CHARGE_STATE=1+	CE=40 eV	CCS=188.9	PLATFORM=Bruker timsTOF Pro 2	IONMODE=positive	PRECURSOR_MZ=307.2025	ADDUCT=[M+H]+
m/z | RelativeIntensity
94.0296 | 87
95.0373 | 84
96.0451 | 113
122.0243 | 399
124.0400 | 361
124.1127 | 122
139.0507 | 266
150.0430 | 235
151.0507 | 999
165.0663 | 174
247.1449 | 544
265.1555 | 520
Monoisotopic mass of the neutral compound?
306.1943
What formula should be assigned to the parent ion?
C17H27N2O3+
Key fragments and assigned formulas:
265.1555 C14H21N2O3+, 247.1449 C14H19N2O2+, 151.0507 C7H7N2O2+, 124.0400 C6H6NO2+, 122.0243 C6H4NO2+
Interpret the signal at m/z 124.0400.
C6H6NO2+
Neutral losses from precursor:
C3H6 (propene) to 265.1555
Candidate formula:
C17H26N2O3
Rings/DBs:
6
Substructures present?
amide, alcohol, pyridine
Write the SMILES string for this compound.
CC(C)Oc1cncc(C(=O)NCC(O)C2CCCCC2)c1
